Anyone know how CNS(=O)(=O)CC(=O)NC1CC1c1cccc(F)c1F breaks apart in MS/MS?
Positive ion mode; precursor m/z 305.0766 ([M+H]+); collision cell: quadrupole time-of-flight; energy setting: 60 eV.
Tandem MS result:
101.020 (7), 101.039 (7), 107.030 (6), 127.036 (100), 133.045 (62), 135.049 (13), 140.031 (3), 141.052 (4), 151.036 (28), 153.039 (3), 153.052 (10), 154.048 (2), 155.055 (6), 164.044 (2), 166.047 (4), 170.078 (2)
CCS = 162.2
